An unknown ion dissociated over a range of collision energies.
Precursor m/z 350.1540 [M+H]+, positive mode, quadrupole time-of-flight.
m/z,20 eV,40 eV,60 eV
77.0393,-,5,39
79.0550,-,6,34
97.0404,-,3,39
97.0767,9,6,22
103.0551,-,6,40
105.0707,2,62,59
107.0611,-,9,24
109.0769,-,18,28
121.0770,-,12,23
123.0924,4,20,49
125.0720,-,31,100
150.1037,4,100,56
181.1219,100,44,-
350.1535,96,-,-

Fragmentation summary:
150.1037 C8H12N3+; 125.0720 C6H9N2O+; 123.0924 C7H11N2+; 121.0770 C7H9N2+; 109.0769 C6H9N2+; 107.0611 C6H7N2+; 105.0707 C8H9+; 103.0551 C8H7+
Empirical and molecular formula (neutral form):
C17H23N3O3S
Molecular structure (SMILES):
CCc1ccccc1S(=O)(=O)N1CCOC(c2cnn(CC)c2)C1
